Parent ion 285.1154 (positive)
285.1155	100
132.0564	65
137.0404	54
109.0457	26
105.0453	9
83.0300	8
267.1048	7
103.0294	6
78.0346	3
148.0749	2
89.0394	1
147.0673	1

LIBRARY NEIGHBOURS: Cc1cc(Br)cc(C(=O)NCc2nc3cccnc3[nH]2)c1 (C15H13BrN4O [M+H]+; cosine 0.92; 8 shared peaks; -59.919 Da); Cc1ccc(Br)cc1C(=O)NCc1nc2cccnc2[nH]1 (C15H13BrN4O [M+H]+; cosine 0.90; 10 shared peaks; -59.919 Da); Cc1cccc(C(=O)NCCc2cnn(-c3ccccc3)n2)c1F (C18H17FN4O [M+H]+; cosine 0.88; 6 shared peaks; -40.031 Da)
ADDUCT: [M+H]+
NEUTRAL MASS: 284.1073
FORMULA: C15H13FN4O
GROUPS: amide; benzene ring; pyridine; imidazole; aryl fluoride
SMILES: Cc1cccc(C(=O)NCc2nc3cccnc3[nH]2)c1F
INSTRUMENT: Bruker timsTOF Pro 2
COLLISION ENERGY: 20/40/60 eV combined
CCS: 167.6
